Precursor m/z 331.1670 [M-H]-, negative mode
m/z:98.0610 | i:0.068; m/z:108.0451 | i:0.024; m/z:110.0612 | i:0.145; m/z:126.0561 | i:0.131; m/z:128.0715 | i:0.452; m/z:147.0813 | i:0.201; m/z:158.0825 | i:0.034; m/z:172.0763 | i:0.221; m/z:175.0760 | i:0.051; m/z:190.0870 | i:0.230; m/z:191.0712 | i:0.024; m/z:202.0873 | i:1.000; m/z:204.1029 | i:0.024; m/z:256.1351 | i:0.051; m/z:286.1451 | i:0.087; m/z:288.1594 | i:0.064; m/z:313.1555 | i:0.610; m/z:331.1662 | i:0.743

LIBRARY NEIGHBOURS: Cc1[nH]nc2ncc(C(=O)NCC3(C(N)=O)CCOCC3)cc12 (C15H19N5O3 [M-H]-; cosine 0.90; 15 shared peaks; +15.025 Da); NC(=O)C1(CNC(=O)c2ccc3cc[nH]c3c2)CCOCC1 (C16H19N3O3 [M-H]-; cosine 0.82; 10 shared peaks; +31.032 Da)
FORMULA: C18H24N2O4
PRECURSOR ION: C18H23N2O4-
GROUPS: amide; phenol; benzene ring
SMILES: NC(=O)C1(CNC(=O)c2cc3c(cc2O)CCCC3)CCOCC1
INSTRUMENT: Bruker timsTOF Pro 2
COLLISION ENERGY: 40 eV
CCS: 183.6
